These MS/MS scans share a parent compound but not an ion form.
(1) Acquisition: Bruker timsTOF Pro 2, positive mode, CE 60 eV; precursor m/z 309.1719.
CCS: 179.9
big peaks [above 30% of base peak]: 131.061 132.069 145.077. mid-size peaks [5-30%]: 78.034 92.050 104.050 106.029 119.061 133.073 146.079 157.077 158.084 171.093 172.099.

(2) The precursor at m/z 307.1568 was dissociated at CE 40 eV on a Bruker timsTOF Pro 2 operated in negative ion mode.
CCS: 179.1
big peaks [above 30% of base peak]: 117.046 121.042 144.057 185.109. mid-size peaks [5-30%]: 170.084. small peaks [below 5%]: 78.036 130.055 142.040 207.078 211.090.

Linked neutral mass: 308.1646 from 309.1719 as [M+H]+; 308.1641 from 307.1568 as [M-H]-
formula: C18H20N4O
fragments: from the [M+H]+ precursor, 171.093 C11H11N2+, 157.077 C10H9N2+, 145.077 C9H9N2+, 132.069 C8H8N2+, 131.061 C8H7N2+
smiles: CCC(C)C(NC(=O)c1ccncc1)c1nc2ccccc2[nH]1
